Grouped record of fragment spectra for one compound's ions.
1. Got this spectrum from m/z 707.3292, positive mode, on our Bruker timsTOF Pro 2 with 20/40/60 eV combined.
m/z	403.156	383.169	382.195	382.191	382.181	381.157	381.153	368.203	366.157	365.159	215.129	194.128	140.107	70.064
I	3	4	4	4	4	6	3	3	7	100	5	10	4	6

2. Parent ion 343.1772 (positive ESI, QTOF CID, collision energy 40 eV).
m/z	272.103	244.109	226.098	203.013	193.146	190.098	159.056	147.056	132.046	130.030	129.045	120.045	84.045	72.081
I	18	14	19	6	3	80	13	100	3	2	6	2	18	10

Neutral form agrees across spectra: 342.1700 from 707.3292 as [2M+Na]+; 342.1699 from 343.1772 as [M+H]+.
Identify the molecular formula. C18H22N4O3. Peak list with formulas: from the [M+H]+ precursor, 272.103 C14H14N3O3+; 226.098 C13H12N3O+; 190.098 C10H12N3O+; 147.056 C8H7N2O+; 84.045 C4H6NO+. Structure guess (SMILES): n1c(CN(C)C(=O)C2CC(=O)N(C(C)C)C2)[nH]c(=O)c2ccccc12. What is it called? N-methyl-5-oxo-N-[(4-oxo-3,4-dihydroquinazolin-2-yl)methyl]-1-(propan-2-yl)pyrrolidine-3-carboxamide.
